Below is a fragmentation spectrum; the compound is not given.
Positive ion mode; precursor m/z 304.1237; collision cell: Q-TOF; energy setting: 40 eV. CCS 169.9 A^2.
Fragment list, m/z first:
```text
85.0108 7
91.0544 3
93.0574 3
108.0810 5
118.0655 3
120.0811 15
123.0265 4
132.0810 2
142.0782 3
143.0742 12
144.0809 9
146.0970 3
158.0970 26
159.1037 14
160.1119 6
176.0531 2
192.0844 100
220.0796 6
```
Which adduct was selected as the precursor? [M+H]+
neutral_monoisotopic_mass: 303.1154
Parent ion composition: C14H18N5OS+
What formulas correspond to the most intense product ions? 192.0844 C11H14NS+, 159.1037 C11H13N+, 158.0970 C11H12N+, 143.0742 C10H9N+, 120.0811 C8H10N+
What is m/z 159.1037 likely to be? C11H13N+
Interpret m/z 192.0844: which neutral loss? C3H4N4O
Which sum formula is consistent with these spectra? C14H17N5OS
Ring/double-bond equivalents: 9
Substructures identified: lactam, thioether, benzene ring
What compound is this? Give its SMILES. Cc1ccc(N2CCCC(Sc3nnnn3C)C2=O)cc1
Compound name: 3-[(1-methyl-1H-1,2,3,4-tetrazol-5-yl)sulfanyl]-1-(4-methylphenyl)piperidin-2-one
